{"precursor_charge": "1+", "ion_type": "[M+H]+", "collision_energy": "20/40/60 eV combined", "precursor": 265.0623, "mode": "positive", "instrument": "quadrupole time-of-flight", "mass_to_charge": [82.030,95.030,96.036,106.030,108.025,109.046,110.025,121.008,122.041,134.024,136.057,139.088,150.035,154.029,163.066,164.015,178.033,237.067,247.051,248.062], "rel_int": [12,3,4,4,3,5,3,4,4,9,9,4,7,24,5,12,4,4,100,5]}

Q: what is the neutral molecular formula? C12H9FN2O4
Compound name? 2-fluoro-5-(3-methyl-1,2-oxazole-5-amido)benzoic acid
Predicted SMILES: Cc1cc(C(=O)Nc2ccc(F)c(C(=O)O)c2)on1
